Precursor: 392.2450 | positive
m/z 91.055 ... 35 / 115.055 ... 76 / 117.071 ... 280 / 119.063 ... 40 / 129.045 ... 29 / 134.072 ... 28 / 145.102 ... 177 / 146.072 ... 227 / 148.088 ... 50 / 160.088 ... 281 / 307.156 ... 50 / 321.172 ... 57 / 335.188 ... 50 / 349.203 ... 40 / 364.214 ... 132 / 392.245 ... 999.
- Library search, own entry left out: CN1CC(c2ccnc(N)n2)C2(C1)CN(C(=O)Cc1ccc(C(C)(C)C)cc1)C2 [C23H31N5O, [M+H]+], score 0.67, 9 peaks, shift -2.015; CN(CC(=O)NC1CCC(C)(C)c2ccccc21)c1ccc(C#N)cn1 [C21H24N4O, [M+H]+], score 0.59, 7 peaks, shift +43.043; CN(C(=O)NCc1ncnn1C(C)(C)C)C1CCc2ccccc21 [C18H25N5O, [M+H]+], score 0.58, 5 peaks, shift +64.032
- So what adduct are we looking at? [M+H]+
- Which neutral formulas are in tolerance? C20H38FNOS2 (-0.4 ppm), C23H29N5O (+1.3 ppm), C17H34ClN5O3 (+6.9 ppm); 32 CHNOPSFCl formulas within 10 ppm
- Chemical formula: C23H29N5O
- MS2 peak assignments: 364.214 C21H26N5O+; 335.188 C20H23N4O+; 321.172 C19H21N4O+; 160.088 C9H10N3+; 146.072 C8H8N3+; 145.102 C11H13+; 117.071 C9H9+; 115.055 C9H7+
- Which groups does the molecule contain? amide; tertiary amine; benzene ring; pyrrolidine; pyrimidine
- Proposed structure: Cc1ccccc1C1(C(=O)N2CC3(CN(C)CC3c3ccnc(N)n3)C2)CCC1
- Annotated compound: 4-{6-methyl-2-[1-(2-methylphenyl)cyclobutanecarbonyl]-2,6-diazaspiro[3.4]octan-8-yl}pyrimidin-2-amine
- Instrument: Bruker timsTOF Pro 2
- Energy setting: 20/40/60 eV combined
- CCS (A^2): 197.5
